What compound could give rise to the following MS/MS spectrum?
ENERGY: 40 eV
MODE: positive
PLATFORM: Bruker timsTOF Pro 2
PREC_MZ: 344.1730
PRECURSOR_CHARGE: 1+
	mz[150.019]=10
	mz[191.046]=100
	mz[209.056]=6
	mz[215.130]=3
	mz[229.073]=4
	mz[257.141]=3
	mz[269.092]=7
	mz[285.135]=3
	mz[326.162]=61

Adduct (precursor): [M+H]+
Which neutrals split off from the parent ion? H2O (water) to 326.162
Molecular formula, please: C17H21N5O3
Which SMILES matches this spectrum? C(c1cc(NC(=O)c2c(C)oc3ncn(C)c(=O)c23)[nH]n1)C(C)(C)C
Can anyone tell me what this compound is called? N-[3-(2,2-dimethylpropyl)-1H-pyrazol-5-yl]-3,6-dimethyl-4-oxo-3H,4H-furo[2,3-d]pyrimidine-5-carboxamide
